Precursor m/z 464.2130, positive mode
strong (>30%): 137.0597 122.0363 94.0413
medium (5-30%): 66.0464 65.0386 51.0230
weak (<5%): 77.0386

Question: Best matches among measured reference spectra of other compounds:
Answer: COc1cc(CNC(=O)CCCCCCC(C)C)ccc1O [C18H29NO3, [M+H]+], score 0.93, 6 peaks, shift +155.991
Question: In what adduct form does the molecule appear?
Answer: [M+NH4]+
Question: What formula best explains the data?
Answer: C20H30O11
Question: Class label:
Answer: Benzenoids > Benzene and substituted derivatives
Question: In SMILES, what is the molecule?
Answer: CCC(C)(O)C(O)C(=O)OCc1ccc(OC2OC(CO)C(O)C(O)C2O)c(OC)c1
Question: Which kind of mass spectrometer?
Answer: Orbitrap ID-X, MSn scans merged into one pseudo-MS2
Question: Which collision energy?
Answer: NCE 15/20/30/40/60 merged
